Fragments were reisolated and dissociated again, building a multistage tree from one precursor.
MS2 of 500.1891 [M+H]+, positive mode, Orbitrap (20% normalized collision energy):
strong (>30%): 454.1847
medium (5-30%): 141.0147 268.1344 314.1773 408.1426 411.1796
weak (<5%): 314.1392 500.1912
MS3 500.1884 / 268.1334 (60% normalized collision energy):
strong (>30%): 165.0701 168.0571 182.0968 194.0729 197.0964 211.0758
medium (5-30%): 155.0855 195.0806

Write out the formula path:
C27H28F2NO6+, minus C10H10F2O4 gives C17H18NO2+
Candidate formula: C27H27F2NO6. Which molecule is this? Firategrast. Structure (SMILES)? CCOCc1cc(OC)c(-c2ccc(CC(NC(=O)c3c(F)cccc3F)C(=O)O)cc2)c(OC)c1.
